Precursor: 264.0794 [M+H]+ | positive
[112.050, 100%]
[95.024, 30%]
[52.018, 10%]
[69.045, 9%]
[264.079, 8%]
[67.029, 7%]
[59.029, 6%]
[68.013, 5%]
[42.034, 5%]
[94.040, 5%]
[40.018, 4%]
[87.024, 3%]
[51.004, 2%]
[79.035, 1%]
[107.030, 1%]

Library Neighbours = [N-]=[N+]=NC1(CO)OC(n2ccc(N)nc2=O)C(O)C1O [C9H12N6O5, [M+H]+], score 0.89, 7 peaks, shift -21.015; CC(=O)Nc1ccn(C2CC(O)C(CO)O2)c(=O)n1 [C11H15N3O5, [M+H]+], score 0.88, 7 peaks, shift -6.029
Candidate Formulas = C10H15FNO4P (-0.6 ppm), C9H11F2N3O4 (+1.4 ppm), C7H13F4N3OS (+2.2 ppm); 15 CHNOPSFCl formulas within 5 ppm
Formula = C9H11F2N3O4
Fragments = 112.050 C4H6N3O+; 95.024 C4H3N2O+; 69.045 C3H5N2+
Class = Pyrimidine nucleosides / Pyrimidine 2-deoxyribonucleosides
Smiles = c1(=O)nc(N)ccn1C1OC(CO)C(O)C1(F)F
Name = gemcitabine
Main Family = Trichocomaceae
Instrument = Orbitrap ID-X, MSn scans merged into one pseudo-MS2
Collision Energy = stepped or merged NCE 20/30/40/60
